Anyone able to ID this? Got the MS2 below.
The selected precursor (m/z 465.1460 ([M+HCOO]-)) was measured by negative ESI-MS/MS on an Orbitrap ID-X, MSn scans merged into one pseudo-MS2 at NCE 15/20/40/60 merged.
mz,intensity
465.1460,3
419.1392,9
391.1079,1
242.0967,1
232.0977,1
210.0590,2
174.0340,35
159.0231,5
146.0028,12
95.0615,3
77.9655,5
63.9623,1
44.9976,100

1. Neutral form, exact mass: 420.1467
2. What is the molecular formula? C19H24N4O5S
3. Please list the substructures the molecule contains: amide, sulfonamide, benzene ring, piperidine, imidazole
4. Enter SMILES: CCn1cnc(S(=O)(=O)N2CCC(C(=O)NCc3ccc4c(c3)OCO4)CC2)c1
5. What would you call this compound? N-[(2H-1,3-BENZODIOXOL-5-YL)METHYL]-1-[(1-ETHYL-1H-IMIDAZOL-4-YL)SULFONYL]PIPERIDINE-4-CARBOXAMIDE
